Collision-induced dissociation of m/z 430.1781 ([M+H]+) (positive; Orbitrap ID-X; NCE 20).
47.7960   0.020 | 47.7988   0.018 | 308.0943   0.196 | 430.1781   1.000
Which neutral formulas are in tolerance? C15H24FN9O3S (+0.3 ppm), C23H20FN7O (-1.2 ppm), C12H25F2N9O4S (-2.3 ppm), C14H28F5N3O4S (-2.9 ppm), C13H26F6N5O2P (-4.7 ppm); 75 CHNOPSFCl formulas within 5 ppm. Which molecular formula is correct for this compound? C23H20FN7O. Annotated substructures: amide, benzene ring, pyridine, pyrazole, aryl fluoride. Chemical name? 3-[9-(4-FLUOROPHENYL)PYRAZOLO[1,5-A][1,2,4]TRIAZOLO[3,4-C]PYRAZIN-3-YL]-N-[2-(3-PYRIDINYL)ETHYL]PROPANAMIDE. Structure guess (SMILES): C(Cc1nnc2c3cc(-c4ccc(F)cc4)nn3ccn12)C(=O)NCCc1cccnc1.
